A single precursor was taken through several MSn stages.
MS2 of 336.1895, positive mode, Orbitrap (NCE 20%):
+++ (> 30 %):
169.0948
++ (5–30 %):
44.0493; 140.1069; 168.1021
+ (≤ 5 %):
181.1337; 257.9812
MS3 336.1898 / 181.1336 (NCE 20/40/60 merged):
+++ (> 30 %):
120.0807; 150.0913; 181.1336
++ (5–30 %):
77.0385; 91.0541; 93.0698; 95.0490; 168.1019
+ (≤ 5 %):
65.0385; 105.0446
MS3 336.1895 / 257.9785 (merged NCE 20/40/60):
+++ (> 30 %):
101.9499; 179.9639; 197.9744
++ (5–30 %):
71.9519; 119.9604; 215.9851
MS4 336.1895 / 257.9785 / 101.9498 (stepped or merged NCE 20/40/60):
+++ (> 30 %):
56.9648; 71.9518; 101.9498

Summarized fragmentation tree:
C15H25F3N3O2+, minus C5H8F3NO gives C10H17N2O+
{"adduct": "[M+H]+", "formula": "C15H24F3N3O2", "smiles": "CC(NC(=O)C1CCCC1)C(=O)N1CCN(CC(F)(F)F)CC1"}
